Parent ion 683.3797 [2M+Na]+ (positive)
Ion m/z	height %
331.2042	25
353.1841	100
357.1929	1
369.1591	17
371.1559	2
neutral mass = 330.1943
formula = C19H26N2O3
fragments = 353.1841 C19H26N2NaO3+
rdbe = 8
instrument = Bruker timsTOF Pro 2
collision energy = 20 eV
ccs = 253.1
